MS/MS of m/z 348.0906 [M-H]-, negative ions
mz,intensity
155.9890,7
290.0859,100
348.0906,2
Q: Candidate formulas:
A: C12H20ClN5O3S (+1.0 ppm), C17H19NO5S (-1.5 ppm), C13H15F4N5S (-1.6 ppm), C17H16FNO6 (+4.9 ppm); 85 CHNOPSFCl formulas within 10 ppm
Q: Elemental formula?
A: C17H19NO5S
Q: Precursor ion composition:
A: C17H18NO5S-
Q: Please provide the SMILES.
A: Cc1ccc(C)c(N(C)S(=O)(=O)c2ccc(OCC(=O)O)cc2)c1
Q: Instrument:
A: Bruker timsTOF Pro 2
Q: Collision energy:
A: 20 eV
Q: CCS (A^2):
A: 178.2
